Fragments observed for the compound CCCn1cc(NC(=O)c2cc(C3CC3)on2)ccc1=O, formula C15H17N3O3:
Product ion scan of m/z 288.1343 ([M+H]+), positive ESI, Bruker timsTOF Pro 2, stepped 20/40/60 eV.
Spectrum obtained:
peak	M/Z	INTENSITY
1	76.0185	3
2	91.0293	9
3	109.0395	2
4	110.0477	4
5	119.0242	50
6	136.0395	9
7	137.0349	96
8	152.0948	3
9	179.0819	25
10	246.0878	19
11	288.1350	100
